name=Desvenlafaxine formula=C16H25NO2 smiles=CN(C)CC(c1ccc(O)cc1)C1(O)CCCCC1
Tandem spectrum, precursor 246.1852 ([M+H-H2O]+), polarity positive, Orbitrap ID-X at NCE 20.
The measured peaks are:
46.065 / 0.02 C2H8N+
58.065 / 1.00 C3H8N+
107.049 / 0.05 C7H7O+
133.065 / 0.05 C9H9O+
201.128 / 0.07 C14H17O+
246.186 / 0.13 C16H24NO+
